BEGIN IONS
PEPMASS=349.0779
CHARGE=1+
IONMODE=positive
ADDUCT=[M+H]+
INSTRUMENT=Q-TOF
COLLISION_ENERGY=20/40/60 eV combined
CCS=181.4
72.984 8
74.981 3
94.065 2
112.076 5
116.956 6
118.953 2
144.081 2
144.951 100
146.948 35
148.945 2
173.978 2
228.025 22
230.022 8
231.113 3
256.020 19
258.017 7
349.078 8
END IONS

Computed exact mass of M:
348.0699
What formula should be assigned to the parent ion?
C17H18ClN2O2S+
Fragmentation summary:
256.020 C11H11ClNO2S+, 228.025 C10H11ClNOS+, 144.951 C5H2ClOS+, 116.956 C4H2ClS+, 112.076 C6H10NO+
Annotation, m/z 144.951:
C5H2ClOS+
Fragment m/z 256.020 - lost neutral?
C6H7N
Determine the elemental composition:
C17H17ClN2O2S
Ring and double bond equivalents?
10
Functional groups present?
amide; benzene ring; piperidine; thiophene; aryl chloride
Resolved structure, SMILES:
O=C(Nc1ccccc1)C1CCN(C(=O)c2ccc(Cl)s2)CC1
